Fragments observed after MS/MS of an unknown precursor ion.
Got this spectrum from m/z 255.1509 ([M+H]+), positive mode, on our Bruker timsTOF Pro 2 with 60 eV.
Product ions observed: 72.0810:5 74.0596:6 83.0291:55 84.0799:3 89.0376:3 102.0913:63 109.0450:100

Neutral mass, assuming [M+H]+: 255.1509 - 1.0073 = 254.1436 Da.
Elemental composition C13H19FN2O2 (+2.2 ppm, RDBE 5), picked from 12 formulas within 10 ppm.
Peak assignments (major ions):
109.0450 C7H6F+, loss of C6H14N2O2; fluorobenzyl
102.0913 C5H12NO+, loss of C8H8FNO
89.0376 C7H5+, loss of C6H15FN2O2
74.0596 C3H8NO+, loss of C10H12FNO
72.0810 C4H10N+, loss of C9H10FNO2
Suggested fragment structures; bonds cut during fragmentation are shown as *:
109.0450 *Cc1ccc(F)cc1
102.0913 *CN(CC)CCO
89.0376 *Cc1ccc(*)cc1
Assigned: 2-[ethyl(2-hydroxyethyl)amino]-N-[(4-fluorophenyl)methyl]acetamide / C13H19FN2O2 / CCN(CCO)CC(=O)NCc1ccc(F)cc1
